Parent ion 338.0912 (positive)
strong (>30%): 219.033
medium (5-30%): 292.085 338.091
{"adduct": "[M+H]+", "formula": "C15H16ClN3O4", "neutral_losses": "CH2O2 (formic acid (or H2O + CO)) to 292.085", "smiles": "OC(CCNC(=O)c1cn(-c2ccc(Cl)cc2)nc1C)C(=O)O", "name": "(2S)-4-{[1-(4-chlorophenyl)-3-methyl-1H-pyrazol-4-yl]formamido}-2-hydroxybutanoic acid", "instrument": "Bruker timsTOF Pro 2", "collision_energy": "20 eV", "ccs": "183.8"}
